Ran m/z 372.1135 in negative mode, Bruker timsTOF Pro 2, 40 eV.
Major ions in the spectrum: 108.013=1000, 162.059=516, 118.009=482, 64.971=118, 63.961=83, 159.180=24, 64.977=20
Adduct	[M-H]-
Precursor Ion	C16H23ClN3O3S-
Formula	C16H24ClN3O3S
Rdbe	6
Smiles	CN(C)S(=O)(=O)C1CCCN(C(=O)NCCc2cccc(Cl)c2)C1
